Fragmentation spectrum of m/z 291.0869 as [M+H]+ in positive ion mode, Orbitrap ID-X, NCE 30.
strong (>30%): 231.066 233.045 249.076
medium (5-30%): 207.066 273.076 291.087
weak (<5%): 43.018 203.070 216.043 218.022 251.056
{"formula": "C15H14O6", "name": "O8-Demethylfonsecin B", "smiles": "COc1cc(O)cc2cc3c(c(O)c12)C(=O)CC(C)(O)O3", "main_family": "Trichocomaceae"}
